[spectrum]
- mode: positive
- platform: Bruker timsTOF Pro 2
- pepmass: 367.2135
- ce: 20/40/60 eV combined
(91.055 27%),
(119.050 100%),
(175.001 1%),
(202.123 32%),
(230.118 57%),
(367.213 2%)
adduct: [M+H]+
fragments: 230.118 C14H16NO2+; 202.123 C13H16NO+; 119.050 C8H7O+
formula: C21H26N4O2
groups: amide; benzene ring; piperidine; pyrimidine
smiles: Cc1cc(CNC(=O)C2CCCCN2C(=O)c2ccccc2C)nc(C)n1
